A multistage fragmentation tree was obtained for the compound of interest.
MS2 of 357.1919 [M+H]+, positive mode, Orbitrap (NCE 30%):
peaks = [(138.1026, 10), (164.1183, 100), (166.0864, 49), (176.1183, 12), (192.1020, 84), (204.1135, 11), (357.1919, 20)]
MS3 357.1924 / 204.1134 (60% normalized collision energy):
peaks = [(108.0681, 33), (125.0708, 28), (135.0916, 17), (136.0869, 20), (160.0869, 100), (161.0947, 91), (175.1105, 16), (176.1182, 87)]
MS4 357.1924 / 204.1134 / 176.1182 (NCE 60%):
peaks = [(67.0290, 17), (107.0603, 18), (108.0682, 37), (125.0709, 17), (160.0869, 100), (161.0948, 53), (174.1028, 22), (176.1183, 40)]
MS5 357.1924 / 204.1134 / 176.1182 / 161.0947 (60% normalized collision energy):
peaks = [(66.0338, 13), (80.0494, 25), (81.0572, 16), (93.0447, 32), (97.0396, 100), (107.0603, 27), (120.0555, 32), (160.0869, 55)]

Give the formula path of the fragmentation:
C19H25N4O3+, minus C8H11NO2 gives C11H14N3O+, minus CO gives C10H14N3+, minus CH3 gives C9H11N3+
Which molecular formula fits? C19H24N4O3
Structure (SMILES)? COc1cc(OC)cc(N2CCC(N(C)c3nc(C)cc(C)n3)C2=O)c1
Common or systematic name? 1-(3,5-dimethoxyphenyl)-3-[(4,6-dimethylpyrimidin-2-yl)(methyl)amino]pyrrolidin-2-one
